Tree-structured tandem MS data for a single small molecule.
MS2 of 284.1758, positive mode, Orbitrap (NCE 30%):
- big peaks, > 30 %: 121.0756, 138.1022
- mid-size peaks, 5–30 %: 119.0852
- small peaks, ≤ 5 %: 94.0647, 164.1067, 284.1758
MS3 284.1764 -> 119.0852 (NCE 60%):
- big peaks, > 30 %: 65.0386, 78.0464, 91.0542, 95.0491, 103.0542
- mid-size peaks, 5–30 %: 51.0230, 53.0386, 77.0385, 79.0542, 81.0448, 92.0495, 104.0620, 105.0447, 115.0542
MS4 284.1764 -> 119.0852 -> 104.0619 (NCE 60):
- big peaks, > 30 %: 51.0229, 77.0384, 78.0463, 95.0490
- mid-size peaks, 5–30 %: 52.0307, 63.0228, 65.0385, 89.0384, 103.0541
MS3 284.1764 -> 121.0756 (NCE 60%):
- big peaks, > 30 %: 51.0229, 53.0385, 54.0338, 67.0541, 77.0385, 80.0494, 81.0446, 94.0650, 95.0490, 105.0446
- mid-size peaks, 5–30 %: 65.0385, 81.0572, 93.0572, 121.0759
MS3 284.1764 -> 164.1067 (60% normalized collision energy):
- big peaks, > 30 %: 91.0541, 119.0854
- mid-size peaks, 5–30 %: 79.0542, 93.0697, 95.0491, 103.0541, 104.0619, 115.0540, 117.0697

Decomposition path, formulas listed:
C17H22N3O+ -(C8H11N3O)-> C9H11+ -(CH3)-> C8H8+
C17H22N3O+ -(C10H13NO)-> C7H9N2+
C17H22N3O+ -(C7H8N2)-> C10H14NO+
1. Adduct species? [M+H]+
2. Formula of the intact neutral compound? C17H21N3O
3. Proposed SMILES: c1n[nH]c2c1CC(NC(=O)Cc1cccc(CC)c1)CC2
